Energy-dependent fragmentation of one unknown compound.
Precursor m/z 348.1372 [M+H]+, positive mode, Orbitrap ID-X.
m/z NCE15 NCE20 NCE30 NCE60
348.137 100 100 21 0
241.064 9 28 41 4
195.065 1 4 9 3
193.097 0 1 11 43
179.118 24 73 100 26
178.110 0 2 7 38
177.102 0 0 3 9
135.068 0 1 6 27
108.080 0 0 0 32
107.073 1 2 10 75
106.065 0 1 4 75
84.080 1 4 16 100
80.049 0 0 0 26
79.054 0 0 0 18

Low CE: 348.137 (C17H22N3O3S+) most intense. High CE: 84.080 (C5H10N+) most intense.
1. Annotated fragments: 241.064 C10H13N2O3S+, 179.118 C10H15N2O+, 178.110 C10H14N2O+, 135.068 C8H9NO+, 108.080 C7H10N+, 107.073 C7H9N+, 106.065 C7H8N+, 84.080 C5H10N+
2. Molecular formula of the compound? C17H21N3O3S
3. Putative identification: 2-ETHYL-N-(3-METHYLPHENYL)-1-OXO-1H,2H,3H,4H,5H-PYRROLO[1,2-A][1,4]DIAZEPINE-8-SULFONAMIDE
4. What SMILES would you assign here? CCN1CCCn2cc(S(=O)(=O)Nc3cccc(C)c3)cc2C1=O
